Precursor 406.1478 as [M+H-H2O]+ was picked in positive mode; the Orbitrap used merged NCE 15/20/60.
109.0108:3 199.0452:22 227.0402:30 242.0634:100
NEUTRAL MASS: 423.1504
FORMULA: C24H25NO4S
FRAGMENTS: 242.0634 C14H12NOS+
SMILES: COc1ccc(C(=O)CC(Sc2ccccc2N)c2ccc(OC)c(OC)c2)cc1
